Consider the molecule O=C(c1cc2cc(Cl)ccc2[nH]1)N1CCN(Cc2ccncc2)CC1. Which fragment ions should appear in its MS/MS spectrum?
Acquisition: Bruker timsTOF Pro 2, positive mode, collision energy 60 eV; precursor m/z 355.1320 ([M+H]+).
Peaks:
{178.006[90] 150.011[84] 123.000[100] 106.065[21] 99.092[17] 92.050[16] 85.077[16] 80.050[80]}
CCS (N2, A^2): 199.5
